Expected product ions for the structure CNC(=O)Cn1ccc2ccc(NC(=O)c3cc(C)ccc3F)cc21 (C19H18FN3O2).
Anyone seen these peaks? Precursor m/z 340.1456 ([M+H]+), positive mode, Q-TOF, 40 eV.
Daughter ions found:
mz=281.109 rel=65
mz=261.103 rel=33
mz=193.007 rel=14
mz=146.061 rel=21
mz=145.004 rel=7
mz=137.040 rel=100
mz=125.108 rel=8
mz=95.013 rel=8
Ion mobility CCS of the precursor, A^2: 179.7
